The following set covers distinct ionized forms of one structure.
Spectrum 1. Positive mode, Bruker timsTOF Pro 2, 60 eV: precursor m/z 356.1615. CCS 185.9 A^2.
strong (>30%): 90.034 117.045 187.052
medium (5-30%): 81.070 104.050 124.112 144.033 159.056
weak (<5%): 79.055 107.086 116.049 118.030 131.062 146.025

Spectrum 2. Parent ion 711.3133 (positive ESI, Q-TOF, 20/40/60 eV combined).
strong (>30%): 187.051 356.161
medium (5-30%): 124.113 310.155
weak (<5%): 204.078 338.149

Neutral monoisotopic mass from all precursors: 355.1542 from 356.1615 as [M+H]+, 355.1530 from 711.3133 as [2M+H]+.
{"formula": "C19H21N3O4", "fragments": "from the [M+H]+ precursor, 187.052 C10H7N2O2+; 159.056 C9H7N2O+; 124.112 C8H14N+; 117.045 C7H5N2+; 90.034 C6H4N+", "name": "1-[3-(5-methyl-1,2,4-oxadiazol-3-yl)benzoyl]-octahydro-1H-indole-2-carboxylic acid", "smiles": "O=C(O)C1CC2CCCCC2N1C(=O)c1cccc(-c2noc(C)n2)c1"}
